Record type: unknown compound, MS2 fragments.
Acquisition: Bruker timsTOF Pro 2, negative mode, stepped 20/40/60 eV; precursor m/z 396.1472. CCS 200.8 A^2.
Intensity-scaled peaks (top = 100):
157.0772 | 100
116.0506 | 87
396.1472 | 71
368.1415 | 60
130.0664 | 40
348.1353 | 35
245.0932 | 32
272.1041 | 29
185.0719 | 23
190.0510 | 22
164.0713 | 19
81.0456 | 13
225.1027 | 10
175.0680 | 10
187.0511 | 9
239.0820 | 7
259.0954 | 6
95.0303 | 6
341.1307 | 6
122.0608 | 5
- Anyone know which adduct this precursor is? [M-H]-
- MONOISOTOPIC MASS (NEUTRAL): 397.1550
- Parent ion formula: C20H19FN5O3-
- Major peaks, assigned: 190.0510 C10H8NO3-, 187.0511 C10H7N2O2-, 175.0680 C10H8FN2-, 164.0713 C9H10NO2-, 157.0772 C10H9N2-, 116.0506 C8H6N-, 95.0303 C6H4F-, 81.0456 C4H5N2-
- Composition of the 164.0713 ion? C9H10NO2-
- Which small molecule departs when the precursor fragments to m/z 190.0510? C10H11FN4
- Elemental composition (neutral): C20H20FN5O3
- Unsaturation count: 13
- Key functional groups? amide; lactam; benzene ring; furan; aryl fluoride
- Identify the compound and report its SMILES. Cc1c(NC(=O)C2CC(=O)N(Cc3ccco3)C2)nnn1Cc1ccccc1F
